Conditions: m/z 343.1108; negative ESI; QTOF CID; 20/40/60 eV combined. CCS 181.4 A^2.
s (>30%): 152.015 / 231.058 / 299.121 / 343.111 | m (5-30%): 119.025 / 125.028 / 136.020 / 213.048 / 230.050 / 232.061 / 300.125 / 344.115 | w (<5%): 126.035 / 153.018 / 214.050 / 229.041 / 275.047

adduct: [M-H]-
formula: C18H17FN2O4
groups: carboxylic acid; amide; benzene ring; pyridine; aryl fluoride
smiles: O=C(O)c1cncc(C(=O)Nc2ccc(F)cc2OC2CCCC2)c1
name: 5-{[2-(cyclopentyloxy)-4-fluorophenyl]carbamoyl}pyridine-3-carboxylic acid
